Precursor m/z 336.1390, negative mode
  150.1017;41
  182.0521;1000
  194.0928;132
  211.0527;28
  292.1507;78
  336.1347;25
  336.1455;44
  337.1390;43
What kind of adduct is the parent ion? [M-H]-. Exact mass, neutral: 337.1460. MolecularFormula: C16H23N3O3S. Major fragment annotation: 292.1507 C15H22N3OS-; 182.0521 C8H10N2OS-. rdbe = 7. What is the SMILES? O=C(Nc1ncc(C2CCOCC2)s1)N1CCCC12CCOC2. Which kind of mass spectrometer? Bruker timsTOF Pro 2. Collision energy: 40 eV. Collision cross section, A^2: 188.4.
